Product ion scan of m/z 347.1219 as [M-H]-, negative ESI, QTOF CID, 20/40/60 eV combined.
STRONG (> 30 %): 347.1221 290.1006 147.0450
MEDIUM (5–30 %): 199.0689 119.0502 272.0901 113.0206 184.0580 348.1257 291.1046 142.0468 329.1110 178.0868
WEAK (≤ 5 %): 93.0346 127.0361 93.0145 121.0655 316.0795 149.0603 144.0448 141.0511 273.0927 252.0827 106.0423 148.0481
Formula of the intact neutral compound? C18H18F2N2O3
Resolved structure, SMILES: CNC(=O)C(NC(=O)CCc1ccccc1O)c1ccc(F)c(F)c1
